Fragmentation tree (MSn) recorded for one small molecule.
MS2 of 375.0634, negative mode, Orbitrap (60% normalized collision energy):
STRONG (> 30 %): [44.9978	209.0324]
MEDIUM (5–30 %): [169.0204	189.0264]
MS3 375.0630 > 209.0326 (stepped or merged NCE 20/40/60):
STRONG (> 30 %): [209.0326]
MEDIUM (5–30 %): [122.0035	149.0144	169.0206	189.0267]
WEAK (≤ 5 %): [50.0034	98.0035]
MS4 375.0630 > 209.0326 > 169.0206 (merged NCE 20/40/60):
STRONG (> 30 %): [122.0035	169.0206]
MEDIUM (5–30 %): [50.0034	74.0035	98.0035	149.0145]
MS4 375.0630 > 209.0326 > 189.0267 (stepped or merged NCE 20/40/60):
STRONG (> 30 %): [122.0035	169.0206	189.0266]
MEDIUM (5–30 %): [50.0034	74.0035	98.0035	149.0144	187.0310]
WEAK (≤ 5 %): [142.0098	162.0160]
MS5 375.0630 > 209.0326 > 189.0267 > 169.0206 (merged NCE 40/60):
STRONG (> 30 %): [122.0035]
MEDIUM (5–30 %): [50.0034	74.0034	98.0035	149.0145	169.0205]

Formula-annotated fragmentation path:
C15H14F3N2O4S- -(C5H10O4S)-> C10H4F3N2- -(F2H2)-> C10H2FN2-
C15H14F3N2O4S- -(C5H10O4S)-> C10H4F3N2- -(FH)-> C10H3F2N2- -(FH)-> C10H2FN2-
{"adduct": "[M+HCOO]-", "formula": "C14H13F3N2O2S", "smiles": "CC(CS(C)(=O)=O)n1ccc2c(C(F)(F)F)c(C#N)ccc21"}
